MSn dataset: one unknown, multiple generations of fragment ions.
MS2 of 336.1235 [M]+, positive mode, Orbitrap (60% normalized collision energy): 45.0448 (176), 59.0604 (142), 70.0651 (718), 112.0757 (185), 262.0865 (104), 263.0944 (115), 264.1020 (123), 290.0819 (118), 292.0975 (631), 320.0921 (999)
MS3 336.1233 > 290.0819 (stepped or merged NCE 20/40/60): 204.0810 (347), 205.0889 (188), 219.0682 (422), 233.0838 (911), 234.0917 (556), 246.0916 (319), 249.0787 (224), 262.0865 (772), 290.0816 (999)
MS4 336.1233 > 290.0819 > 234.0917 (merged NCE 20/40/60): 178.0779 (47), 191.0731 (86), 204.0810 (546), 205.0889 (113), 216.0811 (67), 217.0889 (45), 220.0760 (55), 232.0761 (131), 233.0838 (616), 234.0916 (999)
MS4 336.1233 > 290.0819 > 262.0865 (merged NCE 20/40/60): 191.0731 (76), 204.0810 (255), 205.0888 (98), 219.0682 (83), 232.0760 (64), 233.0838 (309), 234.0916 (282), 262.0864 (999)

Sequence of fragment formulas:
C20H18NO4+ -(C2H6O)-> C18H12NO3+ -(C2O2)-> C16H12NO+
C20H18NO4+ -(C2H6O)-> C18H12NO3+ -(CO)-> C17H12NO2+
So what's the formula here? C20H18NO4+. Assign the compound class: Alkaloids and derivatives > Protoberberine alkaloids and derivatives. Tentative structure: COc1cc2c(cc1OC)-c1cc3ccc4c(c3c[n+]1CC2)OCO4. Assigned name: Epiberberine. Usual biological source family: Ranunculaceae.
